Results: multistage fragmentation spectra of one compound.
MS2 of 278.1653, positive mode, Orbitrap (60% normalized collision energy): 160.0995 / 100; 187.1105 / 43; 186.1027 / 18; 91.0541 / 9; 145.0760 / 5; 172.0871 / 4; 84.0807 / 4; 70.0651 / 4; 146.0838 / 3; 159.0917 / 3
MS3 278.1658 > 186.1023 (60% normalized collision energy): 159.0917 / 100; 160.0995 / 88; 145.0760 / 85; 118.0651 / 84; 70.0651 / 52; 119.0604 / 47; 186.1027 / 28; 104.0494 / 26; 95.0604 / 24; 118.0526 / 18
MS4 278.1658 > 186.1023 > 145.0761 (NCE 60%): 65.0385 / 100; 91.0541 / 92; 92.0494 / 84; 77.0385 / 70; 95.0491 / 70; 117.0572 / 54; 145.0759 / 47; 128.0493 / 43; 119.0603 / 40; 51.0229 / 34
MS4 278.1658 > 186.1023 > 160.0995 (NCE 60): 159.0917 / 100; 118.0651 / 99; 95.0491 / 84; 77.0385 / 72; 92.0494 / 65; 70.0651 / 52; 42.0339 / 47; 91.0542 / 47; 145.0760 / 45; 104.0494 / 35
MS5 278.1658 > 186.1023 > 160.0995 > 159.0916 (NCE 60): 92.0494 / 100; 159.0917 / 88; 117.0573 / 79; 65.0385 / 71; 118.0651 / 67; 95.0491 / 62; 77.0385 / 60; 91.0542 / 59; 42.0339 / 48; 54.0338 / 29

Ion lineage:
C18H20N3+ -(C7H8)-> C11H12N3+ -(C2H3N)-> C9H9N2+
C18H20N3+ -(C7H8)-> C11H12N3+ -(CN)-> C10H12N2+ -(H)-> C10H11N2+
- By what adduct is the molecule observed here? [M+H]+
- What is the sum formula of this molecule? C18H19N3
- Please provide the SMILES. Cc1[nH]c(-c2cccc(NCc3ccccc3)c2)nc1C
